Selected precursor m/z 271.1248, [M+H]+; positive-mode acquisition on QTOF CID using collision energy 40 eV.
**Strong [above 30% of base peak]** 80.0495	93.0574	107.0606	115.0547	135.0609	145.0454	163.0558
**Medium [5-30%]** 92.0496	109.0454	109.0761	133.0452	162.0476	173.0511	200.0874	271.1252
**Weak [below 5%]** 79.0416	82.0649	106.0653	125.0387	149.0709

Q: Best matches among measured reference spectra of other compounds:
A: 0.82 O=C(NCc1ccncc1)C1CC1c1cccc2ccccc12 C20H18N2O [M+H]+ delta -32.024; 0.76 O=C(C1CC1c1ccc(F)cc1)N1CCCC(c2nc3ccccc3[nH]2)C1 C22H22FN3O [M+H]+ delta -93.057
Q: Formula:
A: C16H15FN2O
Q: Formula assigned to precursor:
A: C16H16FN2O+
Q: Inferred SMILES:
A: c1(CNC(=O)C2CC2c2ccccc2F)ccncc1
